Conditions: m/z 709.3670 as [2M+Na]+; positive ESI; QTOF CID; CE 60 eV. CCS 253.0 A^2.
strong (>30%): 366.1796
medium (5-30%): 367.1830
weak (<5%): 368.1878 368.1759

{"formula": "C19H25N3O3", "fragments": "366.1796 C19H25N3NaO3+"}
